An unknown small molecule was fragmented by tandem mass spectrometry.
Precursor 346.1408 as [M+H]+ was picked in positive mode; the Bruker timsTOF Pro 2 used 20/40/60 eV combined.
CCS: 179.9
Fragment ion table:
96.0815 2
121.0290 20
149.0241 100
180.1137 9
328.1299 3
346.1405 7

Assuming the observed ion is [M+H]+, M is 346.1408 - 1.0073 = 345.1335 Da.
The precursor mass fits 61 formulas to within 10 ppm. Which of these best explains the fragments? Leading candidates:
C14H20FN3O6 -0.3 ppm, 100%
C18H15N7O -0.8 ppm, 100%
C10H19N9O3S +1.1 ppm, 100%
C15H24NO6P -1.7 ppm, 100%
C17H19N3O5 +3.1 ppm, 100%
Tied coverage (C17H19N3O5 / C18H15N7O). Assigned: C17H19N3O5 | +3.1 ppm | RDBE 10
The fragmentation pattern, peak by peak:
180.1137 C9H14N3O+, loss of C8H6O4
149.0241 C8H5O3+, loss of C9H15N3O2
121.0290 C7H5O2+, loss of C10H15N3O3
The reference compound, Cc1noc(CC2(O)CCCN(C(=O)c3ccc4c(c3)OCO4)C2)n1, has the formula C17H19N3O5.
